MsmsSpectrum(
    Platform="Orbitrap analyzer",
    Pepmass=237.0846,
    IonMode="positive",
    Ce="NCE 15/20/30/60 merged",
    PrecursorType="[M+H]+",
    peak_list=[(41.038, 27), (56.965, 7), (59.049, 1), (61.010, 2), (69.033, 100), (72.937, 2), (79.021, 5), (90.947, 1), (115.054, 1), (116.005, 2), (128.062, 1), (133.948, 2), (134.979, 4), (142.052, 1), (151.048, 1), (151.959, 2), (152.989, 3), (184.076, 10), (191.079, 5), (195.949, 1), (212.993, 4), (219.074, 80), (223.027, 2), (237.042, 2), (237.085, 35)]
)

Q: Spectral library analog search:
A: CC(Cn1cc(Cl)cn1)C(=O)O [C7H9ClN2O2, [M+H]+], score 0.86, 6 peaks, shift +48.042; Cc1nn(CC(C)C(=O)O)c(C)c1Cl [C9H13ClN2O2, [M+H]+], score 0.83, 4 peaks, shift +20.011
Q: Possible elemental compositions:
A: C9H11F3N2O2 (+0.3 ppm), C7H8N8O2 (+1.3 ppm), C11H15ClF2O (-2.7 ppm), C6H12F4N2O3 (-4.6 ppm); 8 CHNOPSFCl formulas within 5 ppm
Q: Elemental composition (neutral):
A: C9H11F3N2O2
Q: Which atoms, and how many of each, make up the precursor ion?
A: C9H12F3N2O2+
Q: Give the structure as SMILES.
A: c1(C(F)(F)F)cc(C)n(CC(C)C(=O)O)n1
